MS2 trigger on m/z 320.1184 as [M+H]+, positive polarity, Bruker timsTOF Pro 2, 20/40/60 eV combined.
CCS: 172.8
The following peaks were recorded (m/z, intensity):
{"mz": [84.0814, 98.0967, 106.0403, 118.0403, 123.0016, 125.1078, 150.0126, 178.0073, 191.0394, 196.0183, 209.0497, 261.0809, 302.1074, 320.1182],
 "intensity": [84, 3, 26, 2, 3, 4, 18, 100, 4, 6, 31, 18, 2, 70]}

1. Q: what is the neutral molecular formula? C14H17N5O2S
2. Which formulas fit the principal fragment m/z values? 261.0809 C12H13N4OS+; 209.0497 C8H9N4OS+; 196.0183 C7H6N3O2S+; 191.0394 C8H7N4S+; 178.0073 C7H4N3OS+; 150.0126 C6H4N3S+; 125.1078 C7H13N2+; 84.0814 C5H10N+
3. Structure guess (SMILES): CN(C(=O)c1csc(-c2cn[nH]c2)n1)C1CCCCNC1=O
4. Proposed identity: N-methyl-N-(2-oxoazepan-3-yl)-2-(1H-pyrazol-4-yl)-1,3-thiazole-4-carboxamide
